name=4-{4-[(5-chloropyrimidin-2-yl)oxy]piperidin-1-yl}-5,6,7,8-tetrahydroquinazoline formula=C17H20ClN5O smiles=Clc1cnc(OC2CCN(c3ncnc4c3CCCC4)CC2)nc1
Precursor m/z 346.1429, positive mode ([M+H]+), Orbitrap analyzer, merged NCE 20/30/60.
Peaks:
70.0647 53
106.0649 29
147.0789 22
162.1024 999
188.1180 72
193.1447 197
216.1495 847
219.1242 29
346.1421 499
